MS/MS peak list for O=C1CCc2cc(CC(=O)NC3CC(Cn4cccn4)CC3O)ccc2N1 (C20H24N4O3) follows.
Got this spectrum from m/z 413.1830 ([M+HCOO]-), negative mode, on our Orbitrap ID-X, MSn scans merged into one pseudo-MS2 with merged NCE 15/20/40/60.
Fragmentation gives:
intense (above 30% of base peak): 367.177 [C20H23N4O3-]; 160.077 [C10H10NO-]; 44.998
moderate (5-30%): 41.998 [CNO-]; 158.061 [C10H8NO-]; 67.030 [C3H3N2-]
faint (below 5%): 206.093 [C10H12N3O2-]; 41.003 [C2HO-]
